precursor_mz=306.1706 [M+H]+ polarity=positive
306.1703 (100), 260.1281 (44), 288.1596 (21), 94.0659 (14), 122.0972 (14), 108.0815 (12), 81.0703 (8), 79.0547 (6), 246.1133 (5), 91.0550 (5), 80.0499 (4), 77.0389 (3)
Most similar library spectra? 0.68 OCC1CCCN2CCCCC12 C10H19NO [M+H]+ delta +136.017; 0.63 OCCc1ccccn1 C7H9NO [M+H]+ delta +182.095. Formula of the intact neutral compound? C17H23NO4. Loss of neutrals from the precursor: H2O (water) to 288.1596. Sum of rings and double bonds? 7. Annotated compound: 3-(2-{3-hydroxy-2-methyl-8-azabicyclo[3.2.1]octan-8-yl}ethoxy)benzoic acid. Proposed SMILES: CC1C(O)CC2CCC1N2CCOc1cccc(C(=O)O)c1. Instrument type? Bruker timsTOF Pro 2. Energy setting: stepped 20/40/60 eV. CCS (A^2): 169.8.
